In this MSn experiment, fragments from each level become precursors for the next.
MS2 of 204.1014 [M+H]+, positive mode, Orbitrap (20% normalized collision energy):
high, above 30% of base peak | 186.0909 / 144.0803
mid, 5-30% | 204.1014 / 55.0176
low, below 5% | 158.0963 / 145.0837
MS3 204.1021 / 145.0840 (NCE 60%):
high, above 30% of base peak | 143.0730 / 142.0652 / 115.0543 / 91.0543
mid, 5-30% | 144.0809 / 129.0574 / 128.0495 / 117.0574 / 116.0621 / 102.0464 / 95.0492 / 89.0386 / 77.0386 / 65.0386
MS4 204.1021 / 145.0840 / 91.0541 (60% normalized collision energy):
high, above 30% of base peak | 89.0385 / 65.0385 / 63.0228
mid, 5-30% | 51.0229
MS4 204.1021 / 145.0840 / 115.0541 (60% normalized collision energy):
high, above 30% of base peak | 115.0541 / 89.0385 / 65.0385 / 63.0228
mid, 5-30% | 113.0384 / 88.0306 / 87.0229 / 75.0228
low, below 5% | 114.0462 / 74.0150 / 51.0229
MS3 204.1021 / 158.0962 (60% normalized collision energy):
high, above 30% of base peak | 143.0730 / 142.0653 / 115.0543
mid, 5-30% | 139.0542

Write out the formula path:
C12H14NO2+, minus CH2O2 gives C11H12N+
{"formula": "C12H13NO2", "smiles": "Cc1cccc2[nH]cc(CCC(=O)O)c12"}
